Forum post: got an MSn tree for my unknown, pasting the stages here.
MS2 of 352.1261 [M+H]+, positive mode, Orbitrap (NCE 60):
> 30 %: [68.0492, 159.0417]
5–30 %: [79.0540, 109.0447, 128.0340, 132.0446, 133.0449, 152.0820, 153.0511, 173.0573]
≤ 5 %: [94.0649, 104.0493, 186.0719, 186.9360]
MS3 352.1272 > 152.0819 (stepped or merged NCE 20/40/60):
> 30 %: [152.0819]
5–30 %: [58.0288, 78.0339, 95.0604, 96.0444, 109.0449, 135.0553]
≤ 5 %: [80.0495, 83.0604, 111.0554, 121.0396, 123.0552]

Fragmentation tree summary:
C17H17F3N3O2+ -(C10H7F3O)-> C7H10N3O+
Question: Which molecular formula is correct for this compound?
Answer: C17H16F3N3O2
Question: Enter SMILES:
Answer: O=C(NCc1cccc(C(F)(F)F)c1)c1ncoc1C1C2CNC1C2
